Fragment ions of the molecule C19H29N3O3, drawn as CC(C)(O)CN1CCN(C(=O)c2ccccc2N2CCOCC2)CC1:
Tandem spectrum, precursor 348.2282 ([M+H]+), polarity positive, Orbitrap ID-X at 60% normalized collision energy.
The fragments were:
[73.0284,134]; [91.0543,174]; [105.0336,442]; [115.0543,161]; [117.0575,191]; [117.0699,210]; [118.0652,173]; [132.0809,551]; [143.0732,127]; [144.0809,999]; [146.0602,397]; [160.0759,528]
